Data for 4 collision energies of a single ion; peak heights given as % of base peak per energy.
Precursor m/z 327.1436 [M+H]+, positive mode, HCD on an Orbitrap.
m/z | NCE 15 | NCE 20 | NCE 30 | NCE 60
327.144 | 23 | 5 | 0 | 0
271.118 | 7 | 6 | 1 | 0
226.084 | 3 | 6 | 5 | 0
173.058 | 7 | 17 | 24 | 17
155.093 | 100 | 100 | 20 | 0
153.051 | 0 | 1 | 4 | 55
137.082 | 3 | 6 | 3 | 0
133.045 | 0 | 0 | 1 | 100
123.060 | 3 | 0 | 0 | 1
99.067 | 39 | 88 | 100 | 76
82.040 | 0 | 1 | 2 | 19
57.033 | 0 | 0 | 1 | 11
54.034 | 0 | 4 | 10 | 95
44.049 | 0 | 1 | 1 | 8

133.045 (C9H6F+) becomes the base peak at high energy, while 155.093 (C6H11N4O+) holds that role at low energy.
Q: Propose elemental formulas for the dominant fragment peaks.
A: 173.058 C9H8F3+, 155.093 C6H11N4O+, 153.051 C9H7F2+, 133.045 C9H6F+, 99.067 C3H7N4+, 82.040 C3H4N3+, 57.033 C3H5O+, 54.034 C3H4N+
Q: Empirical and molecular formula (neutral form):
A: C15H17F3N4O
Q: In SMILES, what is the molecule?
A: CCC(=O)NCc1cn(C(C)c2ccc(C(F)(F)F)cc2)nn1
